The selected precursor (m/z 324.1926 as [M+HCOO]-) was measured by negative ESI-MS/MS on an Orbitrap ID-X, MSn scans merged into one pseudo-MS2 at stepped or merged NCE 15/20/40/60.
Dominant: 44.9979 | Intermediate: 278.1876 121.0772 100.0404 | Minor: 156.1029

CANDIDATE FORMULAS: C15H25N3O2 (-1.0 ppm), C10H26ClN7 (+2.1 ppm), C8H25N9S (-3.5 ppm), C8H22FN9O (+4.5 ppm)
FORMULA: C15H25N3O2
PRECURSOR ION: C16H26N3O4-
SMILES: CCC1CN(C(=O)CC(C)c2c(C)n[nH]c2C)CC1O
